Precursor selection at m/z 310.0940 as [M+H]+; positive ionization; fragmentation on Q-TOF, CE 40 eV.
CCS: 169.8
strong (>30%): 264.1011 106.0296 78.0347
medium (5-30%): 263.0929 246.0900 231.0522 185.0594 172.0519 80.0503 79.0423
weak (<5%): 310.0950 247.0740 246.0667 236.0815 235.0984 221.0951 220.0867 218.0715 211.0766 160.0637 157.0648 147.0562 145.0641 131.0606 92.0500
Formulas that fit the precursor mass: C9H16ClF4N3O2 (0.0 ppm), C15H11N5O3 (+1.7 ppm), C11H16FNO8 (+2.4 ppm), C13H13F2N5S (+2.4 ppm), C8H16FN7OS2 (+8.2 ppm); 48 CHNOPSFCl formulas within 10 ppm
Molecular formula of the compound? C15H11N5O3
Major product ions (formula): 264.1011 C15H12N4O+, 263.0929 C15H11N4O+, 231.0522 C10H7N4O3+, 172.0519 C9H6N3O+, 106.0296 C6H4NO+, 80.0503 C5H6N+, 79.0423 C5H5N+, 78.0347 C5H4N+
Putative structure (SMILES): C(=O)(Nc1ccnn1-c1ccc([N+](=O)[O-])cc1)c1cccnc1
Best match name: N-[1-(4-nitrophenyl)-1H-pyrazol-5-yl]pyridine-3-carboxamide
